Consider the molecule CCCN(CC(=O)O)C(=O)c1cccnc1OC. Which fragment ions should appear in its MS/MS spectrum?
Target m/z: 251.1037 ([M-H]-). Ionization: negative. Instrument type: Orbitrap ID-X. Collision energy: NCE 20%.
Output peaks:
• 175.0871; 100 [C10H11N2O-]
• 251.1031; 38 [C12H15N2O4-]
• 132.0324; 38 [C7H4N2O-]
• 207.1132; 29 [C11H15N2O2-]
• 94.0293; 26 [C5H4NO-]
• 205.0976; 18 [C11H13N2O2-]
• 108.0449; 3 [C6H6NO-]
• 133.0402; 3 [C7H5N2O-]
